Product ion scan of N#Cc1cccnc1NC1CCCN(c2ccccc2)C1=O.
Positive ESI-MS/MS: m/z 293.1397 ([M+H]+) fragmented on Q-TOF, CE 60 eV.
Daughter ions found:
{"mz": 77.0397, "int": 40} C6H5+, {"mz": 91.0553, "int": 8} C7H7+, {"mz": 103.0299, "int": 44} C6H3N2+, {"mz": 104.0504, "int": 52} C7H6N+, {"mz": 117.0581, "int": 7} C8H7N+, {"mz": 118.0662, "int": 8} C8H8N+, {"mz": 130.0631, "int": 14}, {"mz": 131.0732, "int": 8} C9H9N+, {"mz": 144.0581, "int": 10} C8H6N3+, {"mz": 144.0816, "int": 23} C10H10N+, {"mz": 146.0974, "int": 100} C10H12N+, {"mz": 155.0614, "int": 6} C10H7N2+, {"mz": 156.0579, "int": 6} C9H6N3+, {"mz": 157.0642, "int": 12} C11H9O+, {"mz": 172.0876, "int": 6} C10H10N3+
Ion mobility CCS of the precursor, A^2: 170.7
